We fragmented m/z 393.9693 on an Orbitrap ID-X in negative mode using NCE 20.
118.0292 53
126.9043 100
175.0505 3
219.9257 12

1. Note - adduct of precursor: [M-H]-
2. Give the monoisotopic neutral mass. 394.9767
3. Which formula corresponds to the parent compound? C14H10IN3O3
4. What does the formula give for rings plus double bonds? 11
5. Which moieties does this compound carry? amide, nitrile, benzene ring, furan
6. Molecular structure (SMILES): N#Cc1ccccc1OCC(=O)NN=Cc1ccc(I)o1
